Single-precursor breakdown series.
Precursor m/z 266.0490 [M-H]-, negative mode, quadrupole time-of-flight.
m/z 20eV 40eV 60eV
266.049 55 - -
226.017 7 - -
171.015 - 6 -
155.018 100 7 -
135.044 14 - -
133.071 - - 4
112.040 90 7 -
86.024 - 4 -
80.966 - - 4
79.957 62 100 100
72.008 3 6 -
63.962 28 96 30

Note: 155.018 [C7H7O2S-] is the top peak at low CE, replaced by 79.957 [O3S-] once the energy is high.
1. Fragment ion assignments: 155.018 C7H7O2S-; 112.040 C5H6NO2-; 79.957 O3S-; 63.962 O2S-
2. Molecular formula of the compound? C12H13NO4S
3. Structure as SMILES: C#CCN(CC(=O)O)S(=O)(=O)Cc1ccccc1
